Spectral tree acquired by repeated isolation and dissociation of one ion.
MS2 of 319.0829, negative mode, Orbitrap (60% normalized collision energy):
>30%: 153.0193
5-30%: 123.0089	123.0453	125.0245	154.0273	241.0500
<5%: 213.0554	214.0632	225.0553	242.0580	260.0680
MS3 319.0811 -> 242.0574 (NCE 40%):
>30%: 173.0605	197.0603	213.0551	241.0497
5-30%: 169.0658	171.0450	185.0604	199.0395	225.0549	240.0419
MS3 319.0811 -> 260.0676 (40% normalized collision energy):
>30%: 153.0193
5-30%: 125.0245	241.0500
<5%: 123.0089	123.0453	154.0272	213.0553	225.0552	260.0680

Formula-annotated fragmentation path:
C16H15O7- -(C2H5O3)-> C14H10O4-
C16H15O7- -(C2H3O2)-> C14H12O5-
Question: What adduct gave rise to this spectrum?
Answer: [M-H]-
Question: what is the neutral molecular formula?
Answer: C16H16O7
Question: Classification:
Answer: Benzenoids > Benzene and substituted derivatives > Diphenylethers
Question: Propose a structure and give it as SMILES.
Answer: COc1cc(O)c(Oc2cc(C)cc(O)c2C(=O)O)c(CO)c1
Question: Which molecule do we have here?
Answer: barceloneic acid A
